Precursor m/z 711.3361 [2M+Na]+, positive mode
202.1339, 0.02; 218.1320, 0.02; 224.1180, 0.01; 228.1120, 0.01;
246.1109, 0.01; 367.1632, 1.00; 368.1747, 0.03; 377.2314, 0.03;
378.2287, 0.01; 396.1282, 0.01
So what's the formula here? C19H24N2O4. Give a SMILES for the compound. COC(=O)c1cccc2c1CCCN2C(=O)CCNC(=O)C1CC1C. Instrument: Bruker timsTOF Pro 2. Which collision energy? 60 eV. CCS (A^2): 275.0.
